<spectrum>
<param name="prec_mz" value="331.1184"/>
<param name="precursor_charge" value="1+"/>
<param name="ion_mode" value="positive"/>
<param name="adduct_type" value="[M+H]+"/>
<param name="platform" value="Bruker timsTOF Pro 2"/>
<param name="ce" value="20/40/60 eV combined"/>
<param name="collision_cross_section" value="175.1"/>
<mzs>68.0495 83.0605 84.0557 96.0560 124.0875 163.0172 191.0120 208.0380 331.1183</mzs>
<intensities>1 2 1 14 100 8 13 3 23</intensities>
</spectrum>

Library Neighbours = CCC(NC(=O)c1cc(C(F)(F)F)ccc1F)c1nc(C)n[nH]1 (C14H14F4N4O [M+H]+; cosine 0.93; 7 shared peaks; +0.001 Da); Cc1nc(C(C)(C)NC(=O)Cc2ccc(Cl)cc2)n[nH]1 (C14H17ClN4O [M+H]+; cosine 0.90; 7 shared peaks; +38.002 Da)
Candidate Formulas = C14H15ClN8 (+0.9 ppm), C14H14F4N4O (+2.3 ppm), C11H16ClFN8O (-2.5 ppm), C14H22F4S2 (+3.7 ppm); 67 CHNOPSFCl formulas within 10 ppm
Formula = C14H14F4N4O
Smiles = Fc1c(C(=O)NC(CC)c2nc(C)n[nH]2)cccc1C(F)(F)F
